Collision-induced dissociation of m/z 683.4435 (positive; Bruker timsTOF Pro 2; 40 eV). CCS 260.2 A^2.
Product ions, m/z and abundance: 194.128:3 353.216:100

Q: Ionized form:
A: [2M+Na]+
Q: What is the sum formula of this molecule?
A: C15H30N4O4
Q: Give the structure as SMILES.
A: N(C(=O)N1CCCCC1CNC(=O)NC)C(CCOC)COC
